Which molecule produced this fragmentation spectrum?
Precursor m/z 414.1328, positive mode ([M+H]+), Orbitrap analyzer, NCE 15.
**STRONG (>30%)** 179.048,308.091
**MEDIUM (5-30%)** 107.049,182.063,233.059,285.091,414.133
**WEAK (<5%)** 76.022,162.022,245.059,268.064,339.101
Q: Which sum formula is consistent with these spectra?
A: C17H23N3O7S
Q: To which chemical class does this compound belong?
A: Carboxylic acids and derivatives
Q: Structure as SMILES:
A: NC(CCC(=O)NC(CSCc1ccc(O)cc1)C(=O)NCC(=O)O)C(=O)O
Q: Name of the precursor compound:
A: S-(4-Hydroxybenzyl)glutathione
Q: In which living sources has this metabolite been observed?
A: Gastrodia elata
